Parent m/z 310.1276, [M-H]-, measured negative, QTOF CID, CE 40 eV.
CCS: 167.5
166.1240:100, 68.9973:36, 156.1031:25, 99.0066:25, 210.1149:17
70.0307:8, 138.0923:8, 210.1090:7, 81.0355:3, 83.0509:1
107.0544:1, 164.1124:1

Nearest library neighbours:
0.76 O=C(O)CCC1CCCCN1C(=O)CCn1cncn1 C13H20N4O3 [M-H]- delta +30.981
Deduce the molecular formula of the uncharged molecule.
C13H20F3NO4
What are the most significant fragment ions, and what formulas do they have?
166.1240 C10H16NO-, 156.1031 C8H14NO2-, 99.0066 C2H2F3O-, 70.0307 C3H4NO-, 68.9973 C3HO2-
In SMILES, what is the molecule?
O=C(O)CCC1CCCCN1C(=O)CCOCC(F)(F)F
Name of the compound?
3-{1-[3-(2,2,2-trifluoroethoxy)propanoyl]piperidin-2-yl}propanoic acid
